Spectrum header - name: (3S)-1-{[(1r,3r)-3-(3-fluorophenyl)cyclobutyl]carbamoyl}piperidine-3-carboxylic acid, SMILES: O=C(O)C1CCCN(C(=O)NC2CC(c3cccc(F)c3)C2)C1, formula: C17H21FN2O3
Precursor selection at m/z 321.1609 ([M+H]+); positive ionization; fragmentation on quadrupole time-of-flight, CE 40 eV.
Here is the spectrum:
      mass         RA
=====================
   84.0813        100
  112.0749         26
  128.0605          5
  131.0916         19
  149.0791         10
CCS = 247.3
